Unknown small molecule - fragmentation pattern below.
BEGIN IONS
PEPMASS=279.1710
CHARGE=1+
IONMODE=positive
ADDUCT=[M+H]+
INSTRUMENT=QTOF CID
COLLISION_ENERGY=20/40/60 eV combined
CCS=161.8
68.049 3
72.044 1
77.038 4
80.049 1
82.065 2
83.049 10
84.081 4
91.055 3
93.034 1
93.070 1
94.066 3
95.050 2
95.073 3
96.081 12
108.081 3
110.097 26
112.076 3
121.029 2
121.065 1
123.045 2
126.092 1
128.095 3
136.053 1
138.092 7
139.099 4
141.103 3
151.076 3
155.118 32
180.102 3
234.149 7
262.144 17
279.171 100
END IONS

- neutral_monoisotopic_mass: 278.1630
- What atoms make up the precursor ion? C15H23N2O3+
- Fragment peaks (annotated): 262.144 C15H20NO3+; 155.118 C8H15N2O+; 110.097 C7H12N+; 96.081 C6H10N+; 83.049 C5H7O+
- Fragment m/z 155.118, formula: C8H15N2O+
- What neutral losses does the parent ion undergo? H3N (ammonia) to 262.144
- Which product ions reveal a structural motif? 77.038 = phenyl
- Which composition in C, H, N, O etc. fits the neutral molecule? C15H22N2O3
- How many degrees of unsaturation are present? 6
- Annotated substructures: amide; methoxy; tertiary amine; benzene ring; pyrrolidine
- SMILES: COc1ccccc1OCCN1CC(C)C(C(N)=O)C1
- Assigned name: (3S,4S)-1-[2-(2-methoxyphenoxy)ethyl]-4-methylpyrrolidine-3-carboxamide
